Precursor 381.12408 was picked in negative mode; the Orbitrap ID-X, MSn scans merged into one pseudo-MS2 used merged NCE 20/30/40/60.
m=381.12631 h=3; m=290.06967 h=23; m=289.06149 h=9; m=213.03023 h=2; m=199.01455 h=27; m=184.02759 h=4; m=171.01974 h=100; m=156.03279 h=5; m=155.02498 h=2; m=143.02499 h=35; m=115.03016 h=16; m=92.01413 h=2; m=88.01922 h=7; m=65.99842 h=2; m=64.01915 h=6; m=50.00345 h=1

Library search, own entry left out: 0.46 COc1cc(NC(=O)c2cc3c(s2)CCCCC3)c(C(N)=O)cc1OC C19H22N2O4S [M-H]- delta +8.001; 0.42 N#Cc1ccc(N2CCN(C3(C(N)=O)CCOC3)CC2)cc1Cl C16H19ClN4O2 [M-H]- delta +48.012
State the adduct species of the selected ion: [M-H]-
What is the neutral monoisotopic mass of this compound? 382.1317
Candidate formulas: C17H28Cl2O5 (-0.1 ppm), C16H28ClFN2OS2 (-0.5 ppm), C24H18N2O3 (-1.0 ppm), C9H19F5N8OS (-2.4 ppm), C19H27ClN2S2 (+2.5 ppm); 66 CHNOPSFCl formulas within 5 ppm
Q: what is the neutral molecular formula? C24H18N2O3
Precursor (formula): C24H17N2O3-
MS2 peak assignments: 290.06967 C17H10N2O3-; 289.06149 C17H9N2O3-; 199.01455 C10H3N2O3-; 184.02759 C10H4N2O2-; 171.01974 C9H3N2O2-; 156.03279 C9H4N2O-
Neutral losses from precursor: C7H8 (toluene) to 289.06149
Total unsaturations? 17
Report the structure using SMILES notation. N#Cc1c[nH]c2cc(OCc3ccccc3)c(OCc3ccccc3)cc2c1=O
